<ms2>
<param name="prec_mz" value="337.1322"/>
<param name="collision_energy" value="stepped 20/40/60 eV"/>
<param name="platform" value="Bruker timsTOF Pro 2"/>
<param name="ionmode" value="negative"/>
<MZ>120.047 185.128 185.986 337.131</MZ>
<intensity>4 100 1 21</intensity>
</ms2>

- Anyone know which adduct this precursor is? [M-H]-
- Based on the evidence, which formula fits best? C17H23ClN2O3
- What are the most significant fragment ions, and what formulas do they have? 185.128 C9H17N2O2-
- Which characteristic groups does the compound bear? carboxylic acid, amide, tertiary amine, benzene ring, aryl chloride
- Top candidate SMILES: CN(CC(=O)O)C1CCCN(C(=O)Cc2ccc(Cl)cc2)CC1
